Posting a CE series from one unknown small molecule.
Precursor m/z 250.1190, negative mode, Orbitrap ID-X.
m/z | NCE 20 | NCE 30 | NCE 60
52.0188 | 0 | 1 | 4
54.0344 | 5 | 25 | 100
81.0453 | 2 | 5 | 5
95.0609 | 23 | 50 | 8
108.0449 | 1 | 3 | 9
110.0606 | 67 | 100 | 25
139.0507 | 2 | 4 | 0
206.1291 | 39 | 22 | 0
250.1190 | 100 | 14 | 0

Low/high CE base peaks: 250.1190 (C12H16N3O3-) / 54.0344 (C3H4N-).
1. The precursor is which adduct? [M-H]-
2. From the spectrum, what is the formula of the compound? C12H17N3O3
3. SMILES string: Cc1cc(C(=O)N2CCCCC2C(=O)O)n(C)n1
